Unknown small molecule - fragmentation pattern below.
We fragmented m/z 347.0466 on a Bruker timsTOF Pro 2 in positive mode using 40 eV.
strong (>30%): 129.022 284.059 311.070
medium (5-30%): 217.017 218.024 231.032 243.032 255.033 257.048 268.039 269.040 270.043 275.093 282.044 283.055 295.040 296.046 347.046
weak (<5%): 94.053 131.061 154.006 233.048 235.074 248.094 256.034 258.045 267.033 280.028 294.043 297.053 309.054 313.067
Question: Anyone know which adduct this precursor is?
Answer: [M+H]+
Question: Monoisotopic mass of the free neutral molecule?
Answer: 346.0388
Question: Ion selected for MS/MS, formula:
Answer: C16H13Cl2N4O+
Question: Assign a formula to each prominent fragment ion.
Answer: 311.070 C16H12ClN4O+; 282.044 C15H9ClN3O+; 231.032 C12H8ClN2O+
Question: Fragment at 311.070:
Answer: C16H12ClN4O+
Question: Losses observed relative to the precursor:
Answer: ClH (hydrogen chloride) to 311.070
Question: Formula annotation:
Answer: C16H12Cl2N4O
Question: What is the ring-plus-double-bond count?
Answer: 12
Question: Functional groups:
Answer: benzene ring, pyrazole, pyrimidine, aryl chloride
Question: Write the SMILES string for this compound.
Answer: Cn1ncc(Cl)c1C=C1CCn2c1nc1cc(Cl)ccc1c2=O
